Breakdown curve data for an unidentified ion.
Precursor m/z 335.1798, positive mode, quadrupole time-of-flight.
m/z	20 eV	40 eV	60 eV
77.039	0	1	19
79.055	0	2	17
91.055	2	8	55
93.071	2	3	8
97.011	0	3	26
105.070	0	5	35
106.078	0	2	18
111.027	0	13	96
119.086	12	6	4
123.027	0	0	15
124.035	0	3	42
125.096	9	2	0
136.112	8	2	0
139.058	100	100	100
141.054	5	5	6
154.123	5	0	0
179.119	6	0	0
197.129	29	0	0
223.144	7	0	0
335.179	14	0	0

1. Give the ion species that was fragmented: [M+H]+
2. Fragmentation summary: 197.129 C10H17N2O2+, 139.058 C8H11S+, 124.035 C7H8S+, 123.027 C7H7S+, 119.086 C9H11+, 111.027 C6H7S+, 106.078 C8H10+, 105.070 C8H9+
3. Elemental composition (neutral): C18H26N2O2S
4. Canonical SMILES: C(=O)(NCC12CC1COC21CCC1)NC(C)c1cc(C)sc1C
